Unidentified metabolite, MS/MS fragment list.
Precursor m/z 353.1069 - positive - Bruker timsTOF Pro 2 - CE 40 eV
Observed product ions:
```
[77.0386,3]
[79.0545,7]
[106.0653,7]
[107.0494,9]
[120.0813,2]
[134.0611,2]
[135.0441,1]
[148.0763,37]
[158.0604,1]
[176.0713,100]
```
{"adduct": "[M+H]+", "neutral_mass": "352.0994", "precursor_ion": "C18H17N4O2S+", "fragments": "176.0713 C10H10NO2+; 148.0763 C9H10NO+; 106.0653 C7H8N+", "diagnostic_ions": "77.0386 = phenyl", "formula": "C18H16N4O2S", "rdbe": "13", "groups": "amide; benzene ring", "smiles": "CC(=O)Nc1cc(C(=O)Nc2nc(-c3ccccc3)ns2)ccc1C"}
